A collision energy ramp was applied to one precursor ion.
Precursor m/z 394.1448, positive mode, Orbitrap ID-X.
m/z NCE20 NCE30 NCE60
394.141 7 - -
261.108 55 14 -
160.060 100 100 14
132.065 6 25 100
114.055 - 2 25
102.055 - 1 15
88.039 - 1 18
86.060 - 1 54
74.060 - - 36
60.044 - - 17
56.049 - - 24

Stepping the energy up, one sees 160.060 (C6H10NO4+) lose its lead to 132.065 (C5H10NO3+).
Adduct	[M+H]+
Fragments	261.108 C10H17N2O6+; 160.060 C6H10NO4+; 132.065 C5H10NO3+; 114.055 C5H8NO2+; 102.055 C4H8NO2+; 88.039 C3H6NO2+; 86.060 C4H8NO+; 74.060 C3H8NO+
Formula	C14H23N3O10
Name	Pentetic acid
Smiles	O=C(O)CN(CCN(CC(=O)O)CC(=O)O)CCN(CC(=O)O)CC(=O)O
